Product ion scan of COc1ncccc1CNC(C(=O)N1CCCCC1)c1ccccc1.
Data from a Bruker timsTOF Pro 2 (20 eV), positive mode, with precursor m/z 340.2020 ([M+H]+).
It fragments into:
- 92.050 33
- 122.060 272
- 174.129 133
- 227.119 1000
- 340.203 891
Collision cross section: 180.0
